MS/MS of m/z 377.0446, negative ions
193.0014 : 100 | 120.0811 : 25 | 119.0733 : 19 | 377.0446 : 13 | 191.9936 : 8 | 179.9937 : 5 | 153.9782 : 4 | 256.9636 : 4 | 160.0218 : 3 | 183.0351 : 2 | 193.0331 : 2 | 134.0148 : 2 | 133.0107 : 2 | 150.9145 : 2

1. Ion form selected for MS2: [M-H]-
2. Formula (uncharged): C17H18N2O2S3
3. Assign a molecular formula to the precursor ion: C17H17N2O2S3-
4. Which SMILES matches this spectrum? Cc1cc(C)cc(NS(=O)(=O)c2cc(-c3nc(C)cs3)sc2C)c1
5. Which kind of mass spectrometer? Orbitrap ID-X
6. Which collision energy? 45% (normalized)
